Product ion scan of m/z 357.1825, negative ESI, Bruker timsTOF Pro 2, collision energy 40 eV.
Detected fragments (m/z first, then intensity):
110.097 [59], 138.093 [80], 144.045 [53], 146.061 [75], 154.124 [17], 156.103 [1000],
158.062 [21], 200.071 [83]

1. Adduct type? [M-H]-
2. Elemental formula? C20H26N2O4
3. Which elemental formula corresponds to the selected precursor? C20H25N2O4-
4. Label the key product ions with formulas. 200.071 C12H10NO2-; 156.103 C8H14NO2-; 146.061 C9H8NO-; 144.045 C9H6NO-; 138.093 C8H12NO-; 110.097 C7H12N-
5. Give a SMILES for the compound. O=C(O)CCC1CCCCN1C(=O)CCC1Cc2ccccc2NC1=O
